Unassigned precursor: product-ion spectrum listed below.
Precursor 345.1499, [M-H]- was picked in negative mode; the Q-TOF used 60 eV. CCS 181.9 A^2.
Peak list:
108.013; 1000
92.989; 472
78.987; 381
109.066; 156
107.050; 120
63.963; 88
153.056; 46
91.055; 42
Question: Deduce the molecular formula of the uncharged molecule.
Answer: C15H26N2O5S
Question: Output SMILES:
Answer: CN(C1CCN(C(=O)C2CCCC(C(=O)O)C2)CC1)S(C)(=O)=O
